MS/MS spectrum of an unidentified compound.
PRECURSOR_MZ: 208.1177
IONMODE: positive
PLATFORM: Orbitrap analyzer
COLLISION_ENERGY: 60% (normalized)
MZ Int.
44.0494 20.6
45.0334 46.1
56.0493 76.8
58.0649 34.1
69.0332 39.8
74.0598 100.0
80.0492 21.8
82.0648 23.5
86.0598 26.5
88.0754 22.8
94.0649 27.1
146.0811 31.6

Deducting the [M+H]+ adduct from the precursor gives 208.1177 - 1.0073 = 207.1104 Da.
Unique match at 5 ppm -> C8H17NO5 (-1.2 ppm, RDBE = 1)
With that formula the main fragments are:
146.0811 C6H12NO3+, loss of C2H6O2
94.0649 C6H8N+, loss of C2H10O5
74.0598 C3H8NO+, loss of C5H10O4
69.0332 C4H5O+, loss of C4H13NO4
58.0649 C3H8N+, loss of C5H10O5
56.0493 C3H6N+, loss of C5H12O5
45.0334 C2H5O+, loss of C6H13NO4
Product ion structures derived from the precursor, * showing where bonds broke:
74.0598 *CN(*)CCO
Taken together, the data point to Miglitol (C8H17NO5; OCC1C(O)C(O)C(O)CN1CCO).
Structural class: Organoheterocyclic compounds / Piperidines
Which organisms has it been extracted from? Hintonia latiflora
